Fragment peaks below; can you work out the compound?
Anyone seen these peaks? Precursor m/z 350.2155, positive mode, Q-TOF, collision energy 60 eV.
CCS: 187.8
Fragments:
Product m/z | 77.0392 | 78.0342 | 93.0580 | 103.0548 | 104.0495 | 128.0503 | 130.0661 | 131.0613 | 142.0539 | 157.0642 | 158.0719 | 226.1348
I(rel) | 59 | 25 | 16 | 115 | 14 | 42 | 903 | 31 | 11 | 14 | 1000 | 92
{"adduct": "[M+H]+", "neutral_mass": "349.2078", "formula": "C18H25F2N5", "groups": "primary amine; secondary amine; pyridine; pyrazole", "smiles": "NCCC(NCc1cn(C2CCCC2)nc1-c1ccccn1)C(F)F"}
